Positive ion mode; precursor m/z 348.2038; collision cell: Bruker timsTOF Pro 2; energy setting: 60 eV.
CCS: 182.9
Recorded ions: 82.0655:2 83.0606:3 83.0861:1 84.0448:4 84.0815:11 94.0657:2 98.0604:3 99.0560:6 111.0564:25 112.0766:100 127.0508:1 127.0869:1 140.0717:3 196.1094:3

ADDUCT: [M+H]+
PRECURSOR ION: C17H26N5O3+
FORMULA: C17H25N5O3
RDBE: 8
SMILES: Cc1nnc(C2CN(Cc3noc(C4CCCCC4)n3)CC(C)O2)o1
